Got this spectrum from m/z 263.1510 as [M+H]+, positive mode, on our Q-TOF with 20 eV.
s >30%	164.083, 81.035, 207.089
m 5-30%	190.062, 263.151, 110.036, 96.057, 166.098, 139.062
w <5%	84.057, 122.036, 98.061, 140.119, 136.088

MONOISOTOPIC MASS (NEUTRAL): 262.1430
Q: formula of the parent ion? C13H19N4O2+
Interpreted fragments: 207.089 C9H11N4O2+, 190.062 C9H8N3O2+, 166.098 C8H12N3O+, 164.083 C8H10N3O+, 139.062 C5H7N4O+, 110.036 C4H4N3O+, 84.057 C3H6N3+, 81.035 C5H5O+
Assign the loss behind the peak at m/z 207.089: C4H8
Neutral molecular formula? C13H18N4O2
Propose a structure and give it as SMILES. CCC(C)n1nccc1NC(=O)NCc1ccoc1
